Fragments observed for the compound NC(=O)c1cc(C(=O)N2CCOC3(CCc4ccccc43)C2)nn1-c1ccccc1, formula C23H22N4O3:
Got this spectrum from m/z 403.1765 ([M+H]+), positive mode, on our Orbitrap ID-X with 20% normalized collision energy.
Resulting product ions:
mz <- c(44.049, 129.070, 172.112, 216.102, 232.072, 257.103, 275.114, 299.118, 316.144, 403.176)
intensity <- c(9, 25, 5, 2, 10, 18, 100, 2, 2, 12)
